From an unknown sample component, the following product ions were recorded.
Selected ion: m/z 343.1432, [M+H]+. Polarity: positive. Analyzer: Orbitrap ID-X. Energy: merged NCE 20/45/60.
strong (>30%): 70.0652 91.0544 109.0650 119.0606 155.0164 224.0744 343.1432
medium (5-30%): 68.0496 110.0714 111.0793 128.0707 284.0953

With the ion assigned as [M+H]+, the free molecule has mass 343.1432 - 1.0073 = 342.1359.
Of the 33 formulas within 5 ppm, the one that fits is C14H22N4O4S (-0.7 ppm, RDBE 6).
Identify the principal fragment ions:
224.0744 C11H14NO2S+, loss of C3H9N3O2
155.0164 C7H7O2S+, loss of C7H16N4O2
128.0707 C6H10NO2+, loss of C8H13N3O2S
91.0544 C7H7+, loss of C7H16N4O4S
70.0652 C4H8N+, loss of C10H15N3O4S
Structural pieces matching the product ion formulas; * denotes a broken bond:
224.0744 *CCCC(*)NS(=O)(=O)c1ccc(C)cc1
155.0164 *S(=O)(=O)c1ccc(C)cc1
128.0707 *CCCC(N*)C(=O)OC
91.0544 *c1ccc(C)cc1
What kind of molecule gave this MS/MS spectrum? Amino acids, peptides, and analogues
Pretty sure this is Tame, C14H22N4O4S, SMILES COC(=O)C(CCCN=C(N)N)NS(=O)(=O)c1ccc(C)cc1.
